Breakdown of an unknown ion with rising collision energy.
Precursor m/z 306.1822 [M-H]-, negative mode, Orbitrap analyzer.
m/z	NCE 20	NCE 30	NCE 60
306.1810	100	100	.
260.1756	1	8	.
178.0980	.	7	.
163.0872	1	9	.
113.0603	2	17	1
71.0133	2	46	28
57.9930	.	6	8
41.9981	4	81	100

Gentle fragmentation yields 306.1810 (C16H24N3O3-) as the main ion, while stronger fragmentation makes 41.9981 (CNO-) the main ion.
1. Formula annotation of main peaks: 113.0603 C6H9O2-, 71.0133 C3H3O2-, 41.9981 CNO-
2. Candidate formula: C16H25N3O3
3. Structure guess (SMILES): CN(C)c1ccc(C(=O)NCCCCCCC(=O)NO)cc1
